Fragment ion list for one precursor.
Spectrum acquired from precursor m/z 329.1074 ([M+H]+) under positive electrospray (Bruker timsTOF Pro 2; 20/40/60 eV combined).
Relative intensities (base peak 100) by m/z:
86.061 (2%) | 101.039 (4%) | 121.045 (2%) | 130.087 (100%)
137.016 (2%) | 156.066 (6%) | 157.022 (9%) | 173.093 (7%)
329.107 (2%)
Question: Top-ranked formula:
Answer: C15H18ClFN2O3
Question: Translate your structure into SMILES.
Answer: CC(NC(=O)N1CC2COCC(C1)O2)c1ccc(F)cc1Cl
Question: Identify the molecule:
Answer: N-[(1S)-1-(2-chloro-4-fluorophenyl)ethyl]-3,9-dioxa-7-azabicyclo[3.3.1]nonane-7-carboxamide
